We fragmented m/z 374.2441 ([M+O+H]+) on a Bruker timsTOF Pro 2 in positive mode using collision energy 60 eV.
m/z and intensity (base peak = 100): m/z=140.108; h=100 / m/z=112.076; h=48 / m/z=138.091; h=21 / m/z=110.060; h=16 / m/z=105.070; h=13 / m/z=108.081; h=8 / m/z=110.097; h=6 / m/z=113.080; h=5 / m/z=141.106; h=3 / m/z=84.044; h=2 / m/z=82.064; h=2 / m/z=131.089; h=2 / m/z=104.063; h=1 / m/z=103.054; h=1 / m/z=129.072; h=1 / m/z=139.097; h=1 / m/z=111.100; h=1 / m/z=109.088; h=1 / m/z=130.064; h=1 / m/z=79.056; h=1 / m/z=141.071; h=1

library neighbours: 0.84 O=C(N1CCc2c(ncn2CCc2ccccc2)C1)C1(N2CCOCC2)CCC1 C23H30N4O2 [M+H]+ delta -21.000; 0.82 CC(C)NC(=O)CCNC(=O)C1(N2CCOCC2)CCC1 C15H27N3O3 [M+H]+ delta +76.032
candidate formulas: C21H31N3O2 (+0.8 ppm), C14H31N9S (-1.1 ppm), C11H32FN9OS (-4.3 ppm), C16H31F4N3O (+4.4 ppm), C13H32FN5O5 (+8.8 ppm); 21 CHNOPSFCl formulas within 10 ppm
formula: C21H31N3O2
fragments: 140.108 C8H14NO+, 138.091 C8H12NO+, 112.076 C6H10NO+, 110.097 C7H12N+, 110.060 C6H8NO+, 108.081 C7H10N+, 105.070 C8H9+
smiles: O=C(NCc1cccc(CN2CCCC2)c1)C1(N2CCOCC2)CCC1
